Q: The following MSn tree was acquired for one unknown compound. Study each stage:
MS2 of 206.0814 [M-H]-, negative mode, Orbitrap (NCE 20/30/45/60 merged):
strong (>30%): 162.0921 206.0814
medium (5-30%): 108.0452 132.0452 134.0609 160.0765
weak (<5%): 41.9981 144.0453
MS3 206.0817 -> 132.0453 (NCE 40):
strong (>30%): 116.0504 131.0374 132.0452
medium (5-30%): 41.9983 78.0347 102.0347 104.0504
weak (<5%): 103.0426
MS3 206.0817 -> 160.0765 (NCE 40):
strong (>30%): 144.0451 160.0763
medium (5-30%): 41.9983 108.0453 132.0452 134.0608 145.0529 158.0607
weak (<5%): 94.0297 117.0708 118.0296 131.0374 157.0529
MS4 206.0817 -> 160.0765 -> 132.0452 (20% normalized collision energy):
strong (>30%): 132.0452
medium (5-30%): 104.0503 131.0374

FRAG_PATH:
C11H12NO3- -(C3H6O2)-> C8H6NO-
C11H12NO3- -(CH2O2)-> C10H10NO- -(C2H4)-> C8H6NO-
1. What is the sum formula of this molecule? C11H13NO3
2. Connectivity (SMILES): O=c1[nH]c2c(cc1C(=O)O)CCCCC2
